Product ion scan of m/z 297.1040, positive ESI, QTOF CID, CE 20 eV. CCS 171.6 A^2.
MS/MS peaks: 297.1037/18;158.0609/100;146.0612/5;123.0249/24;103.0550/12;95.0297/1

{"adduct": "[M+H]+", "formula": "C17H13FN2O2", "smiles": "O=C(NCc1ncc(-c2ccccc2)o1)c1cccc(F)c1"}
